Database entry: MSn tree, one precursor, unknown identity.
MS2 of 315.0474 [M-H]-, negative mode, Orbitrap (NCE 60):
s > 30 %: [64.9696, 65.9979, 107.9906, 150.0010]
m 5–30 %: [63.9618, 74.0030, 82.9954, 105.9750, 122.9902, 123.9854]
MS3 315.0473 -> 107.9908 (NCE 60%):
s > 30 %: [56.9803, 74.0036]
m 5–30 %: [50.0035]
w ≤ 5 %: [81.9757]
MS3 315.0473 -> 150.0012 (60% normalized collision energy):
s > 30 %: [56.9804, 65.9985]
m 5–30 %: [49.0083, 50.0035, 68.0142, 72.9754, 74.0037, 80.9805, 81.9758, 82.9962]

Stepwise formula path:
C12H15N2O4S2- -(C5H11NO3S)-> C7H4NOS-
{"formula": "C12H16N2O4S2", "smiles": "CCOCCCNS(=O)(=O)c1cc(-c2ccno2)cs1"}
